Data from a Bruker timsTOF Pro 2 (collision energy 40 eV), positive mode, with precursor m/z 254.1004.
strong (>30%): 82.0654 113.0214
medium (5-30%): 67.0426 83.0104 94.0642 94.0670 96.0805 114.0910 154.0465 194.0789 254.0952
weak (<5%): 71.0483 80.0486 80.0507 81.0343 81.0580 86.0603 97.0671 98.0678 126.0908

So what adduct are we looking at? [M+H-CH3OH]+. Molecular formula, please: C11H18F3NO4. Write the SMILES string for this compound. COCC1CC(OC)CN1C(=O)COCC(F)(F)F. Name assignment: 1-[(2S,4S)-4-methoxy-2-(methoxymethyl)pyrrolidin-1-yl]-2-(2,2,2-trifluoroethoxy)ethan-1-one.
